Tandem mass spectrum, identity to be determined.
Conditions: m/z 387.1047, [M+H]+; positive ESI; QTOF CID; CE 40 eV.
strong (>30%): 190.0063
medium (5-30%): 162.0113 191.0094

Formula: C19H19ClN4OS
Name: 5-chloro-8-[4-(4,5-dimethyl-1,3-thiazol-2-yl)piperazine-1-carbonyl]quinoline
Smiles: Cc1nc(N2CCN(C(=O)c3ccc(Cl)c4cccnc34)CC2)sc1C
